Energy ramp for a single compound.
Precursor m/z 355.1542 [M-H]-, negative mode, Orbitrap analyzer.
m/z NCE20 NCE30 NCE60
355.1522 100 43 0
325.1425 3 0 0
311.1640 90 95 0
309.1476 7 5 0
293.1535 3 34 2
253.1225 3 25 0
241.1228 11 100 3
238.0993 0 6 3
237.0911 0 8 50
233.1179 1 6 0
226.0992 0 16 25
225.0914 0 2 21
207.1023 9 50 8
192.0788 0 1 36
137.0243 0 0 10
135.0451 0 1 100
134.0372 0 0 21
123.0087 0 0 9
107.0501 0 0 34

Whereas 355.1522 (C21H23O5-) is the most intense fragment under gentle conditions, 135.0451 (C8H7O2-) prevails under harsh ones.
1. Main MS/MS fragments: 311.1640 C20H23O3-, 293.1535 C20H21O2-, 253.1225 C17H17O2-, 241.1228 C16H17O2-, 237.0911 C16H13O2-, 226.0992 C15H14O2-, 225.0914 C15H13O2-, 207.1023 C12H15O3-
2. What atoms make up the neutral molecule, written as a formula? C21H24O5
3. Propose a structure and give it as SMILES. c1(CCc2ccccc2)cc(OC)c2c(c1C(=O)O)OC(C(C)(C)O)C2
